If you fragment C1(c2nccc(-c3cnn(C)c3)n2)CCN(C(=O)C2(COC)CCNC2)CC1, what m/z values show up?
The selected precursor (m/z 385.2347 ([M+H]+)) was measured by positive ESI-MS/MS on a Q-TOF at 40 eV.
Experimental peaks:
+++ above 30% of base peak: 110.060, 227.129, 244.156, 256.156. ++ 5-30%: 82.065, 83.049, 112.076, 113.060, 213.114, 242.139, 324.182. + below 5%: 142.087, 199.098, 225.114, 270.135, 353.208.
